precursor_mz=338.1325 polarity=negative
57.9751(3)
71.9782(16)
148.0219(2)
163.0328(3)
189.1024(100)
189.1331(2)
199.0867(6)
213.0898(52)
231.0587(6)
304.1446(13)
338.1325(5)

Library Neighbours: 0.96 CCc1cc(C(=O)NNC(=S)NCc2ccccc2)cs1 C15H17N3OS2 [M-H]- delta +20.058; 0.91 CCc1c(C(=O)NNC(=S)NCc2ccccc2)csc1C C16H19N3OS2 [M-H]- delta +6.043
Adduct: [M-H]-
Neutral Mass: 339.1405
Formula: C19H21N3OS
Precursor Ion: C19H20N3OS-
Fragments: 231.0587 C12H11N2OS-; 189.1024 C11H13N2O-; 71.9782 CN2S-
Smiles: Cc1ccc(C2CC2C(=O)NNC(=S)NCc2ccccc2)cc1
Instrument: Orbitrap ID-X
Collision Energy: 30% (normalized)
